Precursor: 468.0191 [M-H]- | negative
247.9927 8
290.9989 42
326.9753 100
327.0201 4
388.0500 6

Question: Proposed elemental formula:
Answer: C19H17Cl2N3O5S
Question: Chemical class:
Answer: Amino acids, peptides, and analogues
Question: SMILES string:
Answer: Cc1onc(-c2c(Cl)cccc2Cl)c1C(=O)NC1C(=O)N2C1SC(C)(C)C2C(=O)O
Question: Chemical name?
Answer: dicloxacillin
Question: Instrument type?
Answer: Orbitrap ID-X
Question: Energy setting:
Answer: NCE 20%
